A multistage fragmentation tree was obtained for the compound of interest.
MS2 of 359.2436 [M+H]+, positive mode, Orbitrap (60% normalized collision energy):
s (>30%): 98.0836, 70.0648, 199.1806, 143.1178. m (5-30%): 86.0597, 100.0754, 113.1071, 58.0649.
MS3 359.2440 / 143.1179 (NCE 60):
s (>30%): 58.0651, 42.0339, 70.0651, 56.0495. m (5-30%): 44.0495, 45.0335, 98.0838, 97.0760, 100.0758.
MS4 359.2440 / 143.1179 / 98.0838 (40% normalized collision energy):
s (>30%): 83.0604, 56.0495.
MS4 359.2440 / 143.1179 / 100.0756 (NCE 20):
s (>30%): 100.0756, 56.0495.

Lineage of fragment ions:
C20H31N4O2+, minus C13H16N2O gives C7H15N2O+, minus C2H5O gives C5H10N2+
C20H31N4O2+, minus C13H16N2O gives C7H15N2O+, minus C2H5N gives C5H10NO+
Formula	C20H30N4O2
Smiles	N1(CC(O)C(C)(C)C)CCN(Cc2nc(-c3ccc(C)cc3)no2)CC1
Name	3,3-dimethyl-1-(4-{[3-(4-methylphenyl)-1,2,4-oxadiazol-5-yl]methyl}piperazin-1-yl)butan-2-ol
